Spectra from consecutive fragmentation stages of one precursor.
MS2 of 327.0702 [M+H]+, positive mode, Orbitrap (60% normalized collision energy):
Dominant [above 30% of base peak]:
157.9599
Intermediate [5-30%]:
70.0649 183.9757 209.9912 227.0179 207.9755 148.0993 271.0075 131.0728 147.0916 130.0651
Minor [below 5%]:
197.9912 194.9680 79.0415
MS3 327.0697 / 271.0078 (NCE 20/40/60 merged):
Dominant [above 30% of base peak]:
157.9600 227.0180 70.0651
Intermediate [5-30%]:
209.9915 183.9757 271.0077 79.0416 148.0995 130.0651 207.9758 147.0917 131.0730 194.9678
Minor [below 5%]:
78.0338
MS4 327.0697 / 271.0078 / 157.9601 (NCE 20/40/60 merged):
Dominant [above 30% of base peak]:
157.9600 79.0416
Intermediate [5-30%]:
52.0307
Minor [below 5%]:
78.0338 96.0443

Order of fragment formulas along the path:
C14H20BrN2O2+, minus C4H8 gives C10H12BrN2O2+, minus C5H7NO2 gives C5H5BrN+
Give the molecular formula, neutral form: C14H19BrN2O2
Tentative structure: CC(C)(C)OC(=O)N1CCCC1c1cncc(Br)c1
Title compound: (R)-tert-butyl 2-(5-bromopyridin-3-yl)pyrrolidine-1-carboxylate
